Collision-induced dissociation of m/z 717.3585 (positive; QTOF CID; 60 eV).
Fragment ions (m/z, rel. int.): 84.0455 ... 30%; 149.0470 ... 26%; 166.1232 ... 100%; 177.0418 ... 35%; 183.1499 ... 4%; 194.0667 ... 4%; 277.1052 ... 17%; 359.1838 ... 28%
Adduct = [2M+H]+
Formula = C17H22N6O3
Smiles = C1(N2CC(NC(=O)Cn3ncn4nccc4c3=O)CC2=O)CCCCC1
